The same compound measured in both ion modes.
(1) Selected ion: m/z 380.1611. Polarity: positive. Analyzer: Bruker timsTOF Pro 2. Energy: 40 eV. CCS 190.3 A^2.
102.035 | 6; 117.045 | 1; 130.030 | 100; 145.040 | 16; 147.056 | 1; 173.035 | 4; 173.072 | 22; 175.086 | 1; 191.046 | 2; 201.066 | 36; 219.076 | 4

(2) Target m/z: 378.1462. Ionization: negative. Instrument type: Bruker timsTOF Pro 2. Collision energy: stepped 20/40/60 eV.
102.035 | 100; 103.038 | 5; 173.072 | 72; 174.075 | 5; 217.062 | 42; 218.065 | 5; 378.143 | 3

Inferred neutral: 379.1538 from 380.1611 as [M+H]+, 379.1535 from 378.1462 as [M-H]-
{"formula": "C21H21N3O4", "fragments": "from the [M-H]- precursor, 217.062 C11H9N2O3-; 173.072 C10H9N2O-; 102.035 C7H4N-", "smiles": "CCc1ccccc1NC(=O)COC(=O)c1nn(CC)c(=O)c2ccccc12"}
